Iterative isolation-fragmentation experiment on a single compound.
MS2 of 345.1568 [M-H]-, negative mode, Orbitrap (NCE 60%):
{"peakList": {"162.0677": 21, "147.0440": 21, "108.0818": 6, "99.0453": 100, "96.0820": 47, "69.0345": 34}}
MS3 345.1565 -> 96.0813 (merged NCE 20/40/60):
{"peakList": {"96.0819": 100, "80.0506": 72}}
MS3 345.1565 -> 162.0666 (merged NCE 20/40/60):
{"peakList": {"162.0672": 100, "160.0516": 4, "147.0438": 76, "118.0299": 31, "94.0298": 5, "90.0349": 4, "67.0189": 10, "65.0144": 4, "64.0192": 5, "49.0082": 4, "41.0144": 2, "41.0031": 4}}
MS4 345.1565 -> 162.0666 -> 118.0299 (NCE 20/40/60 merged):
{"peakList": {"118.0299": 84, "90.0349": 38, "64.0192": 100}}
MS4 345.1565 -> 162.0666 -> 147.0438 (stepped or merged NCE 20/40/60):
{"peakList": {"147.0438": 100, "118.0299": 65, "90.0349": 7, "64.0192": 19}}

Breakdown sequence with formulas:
C17H21N4O4- -(C11H11N3O4)-> C6H10N-
C17H21N4O4- -(C9H13NO3)-> C8H8N3O- -(CH4N2)-> C7H4NO-
C17H21N4O4- -(C9H13NO3)-> C8H8N3O- -(CH3)-> C7H5N3O-
- Proposed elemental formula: C17H22N4O4
- Please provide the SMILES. Cn1nc(-c2ccco2)cc1NC(=O)N1CCOC2(CCCOC2)C1
